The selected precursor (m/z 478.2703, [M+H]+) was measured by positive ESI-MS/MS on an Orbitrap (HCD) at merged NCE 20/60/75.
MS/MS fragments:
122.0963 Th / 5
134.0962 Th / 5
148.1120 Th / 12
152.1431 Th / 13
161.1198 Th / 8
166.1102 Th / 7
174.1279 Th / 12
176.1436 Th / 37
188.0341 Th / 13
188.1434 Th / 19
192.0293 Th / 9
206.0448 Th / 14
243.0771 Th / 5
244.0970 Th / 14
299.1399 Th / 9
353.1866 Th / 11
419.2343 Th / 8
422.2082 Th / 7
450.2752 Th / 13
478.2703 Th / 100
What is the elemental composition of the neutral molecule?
C28H35N3O4
What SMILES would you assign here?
CC1CCN2CC34CC5(C(=O)Nc6c5ccc5c6C(=O)CC(C)(C)O5)C(C)(C)C3CC12C(=O)N4C
